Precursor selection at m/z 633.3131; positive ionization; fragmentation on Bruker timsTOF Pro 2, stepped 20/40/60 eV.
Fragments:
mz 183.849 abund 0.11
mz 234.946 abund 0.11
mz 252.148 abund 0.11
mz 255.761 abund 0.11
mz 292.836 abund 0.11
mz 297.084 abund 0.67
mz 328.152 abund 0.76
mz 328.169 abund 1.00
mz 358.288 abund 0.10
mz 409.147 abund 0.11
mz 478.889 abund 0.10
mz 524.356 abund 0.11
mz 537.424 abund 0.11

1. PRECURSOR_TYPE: [2M+Na]+
2. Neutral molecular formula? C17H23NO4
3. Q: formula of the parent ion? C34H46N2NaO8+
4. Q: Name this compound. 1-{2-[2-(propan-2-yloxy)phenyl]acetyl}piperidine-2-carboxylic acid
5. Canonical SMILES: CC(C)Oc1ccccc1CC(=O)N1CCCCC1C(=O)O
